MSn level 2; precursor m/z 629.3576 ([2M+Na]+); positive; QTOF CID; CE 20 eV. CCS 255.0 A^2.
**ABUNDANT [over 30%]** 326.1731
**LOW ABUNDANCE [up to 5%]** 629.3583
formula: C18H25NO3
precursor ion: C36H50N2NaO6+
